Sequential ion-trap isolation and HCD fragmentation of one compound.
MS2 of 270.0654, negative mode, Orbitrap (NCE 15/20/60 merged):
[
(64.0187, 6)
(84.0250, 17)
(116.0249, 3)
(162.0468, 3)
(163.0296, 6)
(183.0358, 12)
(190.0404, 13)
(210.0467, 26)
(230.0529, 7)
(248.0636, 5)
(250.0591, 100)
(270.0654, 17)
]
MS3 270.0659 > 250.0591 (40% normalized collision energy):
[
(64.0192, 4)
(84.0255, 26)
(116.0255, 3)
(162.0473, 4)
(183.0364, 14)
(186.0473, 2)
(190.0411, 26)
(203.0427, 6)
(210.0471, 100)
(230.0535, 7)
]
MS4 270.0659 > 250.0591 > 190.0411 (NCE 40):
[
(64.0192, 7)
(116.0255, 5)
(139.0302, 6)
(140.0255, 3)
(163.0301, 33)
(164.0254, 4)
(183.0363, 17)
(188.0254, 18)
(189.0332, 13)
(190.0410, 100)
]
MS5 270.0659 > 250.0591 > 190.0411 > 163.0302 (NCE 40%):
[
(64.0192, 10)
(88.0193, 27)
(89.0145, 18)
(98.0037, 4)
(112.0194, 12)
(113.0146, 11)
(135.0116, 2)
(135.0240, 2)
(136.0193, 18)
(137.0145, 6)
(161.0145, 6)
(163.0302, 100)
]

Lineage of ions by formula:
C12H8F4N3- -(FH)-> C12H7F3N3- -(F3H3)-> C12H4N3- -(CHN)-> C11H3N2-
Adduct: [M-H]-
Formula: C12H9F4N3
Smiles: Fc1ccc2ncnc(NC3CC3C(F)(F)F)c2c1
